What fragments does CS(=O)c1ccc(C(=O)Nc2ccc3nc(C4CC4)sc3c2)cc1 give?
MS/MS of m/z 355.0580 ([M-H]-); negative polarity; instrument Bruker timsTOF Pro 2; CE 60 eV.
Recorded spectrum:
s [>30%]: m/z 123.9989 [C6H4OS-]
m [5-30%]: m/z 76.0325 [C6H4-]	92.0272	307.0547
w [<5%]: m/z 82.9972	106.9971 [C6H3S-]	215.0284 [C11H7N2OS-]
Ion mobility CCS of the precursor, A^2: 194.2
